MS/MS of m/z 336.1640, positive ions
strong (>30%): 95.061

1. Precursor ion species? [M+H]+
2. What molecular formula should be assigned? C16H19F2N5O
3. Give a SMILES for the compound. Cn1nccc1CN1CC(F)CC1CNC(=O)c1ccncc1F
4. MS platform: Bruker timsTOF Pro 2
5. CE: 40 eV
6. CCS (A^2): 173.7
